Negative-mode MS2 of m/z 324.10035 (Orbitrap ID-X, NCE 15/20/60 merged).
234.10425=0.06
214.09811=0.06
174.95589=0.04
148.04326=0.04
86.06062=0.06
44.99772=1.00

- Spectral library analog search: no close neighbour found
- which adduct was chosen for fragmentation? [M+HCOO]-
- Formula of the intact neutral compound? C13H14FN3O3
- Fragmentation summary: 234.10425 C12H13FN3O-; 214.09811 C12H12N3O-; 86.06062 C4H8NO-
- Canonical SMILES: CN(C)C(=O)Cn1c(Cc2ccc(F)cc2)noc1=O
